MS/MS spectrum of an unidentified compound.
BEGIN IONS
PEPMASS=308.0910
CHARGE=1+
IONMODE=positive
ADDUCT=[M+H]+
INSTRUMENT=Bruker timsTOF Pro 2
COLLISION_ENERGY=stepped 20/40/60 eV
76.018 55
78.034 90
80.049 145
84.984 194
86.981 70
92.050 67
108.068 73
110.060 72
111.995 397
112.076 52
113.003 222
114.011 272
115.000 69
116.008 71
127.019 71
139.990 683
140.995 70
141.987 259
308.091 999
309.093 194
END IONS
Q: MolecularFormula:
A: C13H14ClN5O2
Q: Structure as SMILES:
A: COC1CN(C(=O)c2ccncc2Cl)CC1c1c[nH]nn1
